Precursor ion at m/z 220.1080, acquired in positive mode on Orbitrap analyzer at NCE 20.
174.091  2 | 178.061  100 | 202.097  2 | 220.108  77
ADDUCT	[M+H]+
FORMULA	C11H13N3O2
PRECURSOR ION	C11H14N3O2+
FRAGMENTS	178.061 C8H8N3O2+
NEUTRAL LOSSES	C3H6 (propene) to 178.061
SMILES	Cc1cc(C(=O)O)c2cnn(C(C)C)c2n1
NAME	1-Isopropyl-6-methyl-1H-pyrazolo[3,4-b]pyridine-4-carboxylic acid
